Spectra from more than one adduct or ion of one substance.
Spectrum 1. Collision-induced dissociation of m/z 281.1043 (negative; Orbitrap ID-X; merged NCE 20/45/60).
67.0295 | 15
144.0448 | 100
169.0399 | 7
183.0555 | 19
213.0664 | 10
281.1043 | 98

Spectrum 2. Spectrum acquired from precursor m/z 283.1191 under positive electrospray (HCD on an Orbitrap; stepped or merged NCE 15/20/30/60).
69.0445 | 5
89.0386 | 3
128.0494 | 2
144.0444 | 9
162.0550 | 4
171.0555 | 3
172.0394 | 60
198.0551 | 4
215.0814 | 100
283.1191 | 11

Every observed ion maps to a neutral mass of 282.1116 from 281.1043 as [M-H]-, 282.1118 from 283.1191 as [M+H]+.
formula	C15H14N4O2
fragments	from the [M-H]- precursor, 213.0664 C12H9N2O2-; 183.0555 C11H7N2O-; 169.0399 C10H5N2O-; 144.0448 C9H6NO-; 67.0295 C3H3N2-
name	EiM08-40244
smiles	O=C(NCCn1ccnc1)c1c[nH]c(=O)c2ccccc12
